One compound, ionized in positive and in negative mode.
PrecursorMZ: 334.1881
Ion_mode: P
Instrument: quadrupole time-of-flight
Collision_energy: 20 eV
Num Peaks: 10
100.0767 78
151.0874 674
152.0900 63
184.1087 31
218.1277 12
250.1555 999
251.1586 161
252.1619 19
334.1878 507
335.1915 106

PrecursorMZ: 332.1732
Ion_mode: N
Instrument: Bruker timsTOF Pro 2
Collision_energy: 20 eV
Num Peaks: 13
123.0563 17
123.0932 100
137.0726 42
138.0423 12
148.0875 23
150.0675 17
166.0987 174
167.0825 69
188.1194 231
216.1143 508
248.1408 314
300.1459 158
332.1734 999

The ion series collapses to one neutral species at 333.1808 from 334.1881 as [M+H]+, 333.1805 from 332.1732 as [M-H]-.
{"formula": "C16H23N5O3", "fragments": "from the [M-H]- precursor, 300.1459 C15H18N5O2-, 248.1408 C13H18N3O2-, 216.1143 C12H14N3O-, 188.1194 C11H14N3-, 166.0987 C8H12N3O-", "smiles": "COC1CC(c2nc(C)no2)N(C(=O)c2cc(CC(C)C)n[nH]2)C1"}
